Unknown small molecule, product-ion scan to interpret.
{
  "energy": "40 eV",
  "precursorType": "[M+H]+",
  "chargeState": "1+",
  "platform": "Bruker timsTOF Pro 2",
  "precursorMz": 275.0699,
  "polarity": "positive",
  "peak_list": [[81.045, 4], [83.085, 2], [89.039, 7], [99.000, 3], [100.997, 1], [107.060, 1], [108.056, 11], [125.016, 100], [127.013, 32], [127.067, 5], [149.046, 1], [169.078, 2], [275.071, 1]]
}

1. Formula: C13H11ClN4O
2. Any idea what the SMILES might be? Cn1ncc2c(=O)n(Cc3cccc(Cl)c3)cnc21
